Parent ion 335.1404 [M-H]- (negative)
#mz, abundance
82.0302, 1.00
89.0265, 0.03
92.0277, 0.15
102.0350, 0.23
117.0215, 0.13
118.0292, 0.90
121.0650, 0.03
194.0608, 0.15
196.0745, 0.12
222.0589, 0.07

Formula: C20H20N2O3. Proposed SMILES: CCOc1ccc(C(NC(=O)c2ocnc2C)c2ccccc2)cc1. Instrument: Bruker timsTOF Pro 2. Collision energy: 60 eV. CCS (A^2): 191.4.
